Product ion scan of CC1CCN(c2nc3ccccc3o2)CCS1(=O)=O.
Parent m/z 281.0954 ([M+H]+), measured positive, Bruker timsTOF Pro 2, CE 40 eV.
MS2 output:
# intense
147.056 [C8H7N2O+]
# moderate
281.097 [C13H17N2O3S+] 187.087 [C11H11N2O+] 173.072 [C10H9N2O+] 161.073 146.053 135.057 [C7H7N2O+] 134.050
# faint
201.103 [C12H13N2O+] 189.103 [C11H13N2O+] 188.095 [C11H12N2O+] 163.087 [C9H11N2O+] 160.076 [C10H10NO+] 133.053 120.045 [C7H6NO+] 119.037 [C7H5NO+]
